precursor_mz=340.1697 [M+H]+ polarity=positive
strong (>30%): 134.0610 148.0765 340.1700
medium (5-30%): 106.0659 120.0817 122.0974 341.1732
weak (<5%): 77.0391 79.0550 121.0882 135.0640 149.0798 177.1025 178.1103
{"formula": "C16H25N3O3S", "fragments": "148.0765 C9H10NO+, 134.0610 C8H8NO+, 120.0817 C8H10N+", "diagnostic_ions": "77.0391 = phenyl", "rdbe": "6", "smiles": "CN(C)c1ccc(C(=O)NCCS(=O)(=O)NCC2CCC2)cc1", "instrument": "Bruker timsTOF Pro 2", "collision_energy": "20/40/60 eV combined", "ccs": "198.1"}
